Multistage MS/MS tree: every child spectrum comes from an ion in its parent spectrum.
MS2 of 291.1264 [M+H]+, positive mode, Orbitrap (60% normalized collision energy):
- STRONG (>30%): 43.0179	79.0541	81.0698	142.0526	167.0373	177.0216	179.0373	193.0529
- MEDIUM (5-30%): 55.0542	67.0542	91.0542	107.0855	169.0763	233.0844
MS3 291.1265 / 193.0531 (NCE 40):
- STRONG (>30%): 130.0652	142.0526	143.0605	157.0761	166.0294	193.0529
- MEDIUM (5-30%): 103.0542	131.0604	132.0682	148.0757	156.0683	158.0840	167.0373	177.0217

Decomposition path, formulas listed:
C16H20ClN2O+, minus C6H10O gives C10H10ClN2+
1. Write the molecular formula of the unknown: C16H19ClN2O
2. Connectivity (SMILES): Cc1c(N2C3CCC2CC(C)(O)C3)ccc(C#N)c1Cl
